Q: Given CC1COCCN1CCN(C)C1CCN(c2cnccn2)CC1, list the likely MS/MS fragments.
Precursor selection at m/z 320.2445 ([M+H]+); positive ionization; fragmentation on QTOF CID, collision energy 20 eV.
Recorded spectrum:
[108.0563:40] (C5H6N3+)
[128.1074:929] (C7H14NO+)
[162.1031:239] (C9H12N3+)
[219.1610:999] (C12H19N4+)
[320.2454:550] (C17H30N5O+)
CCS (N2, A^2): 181.1
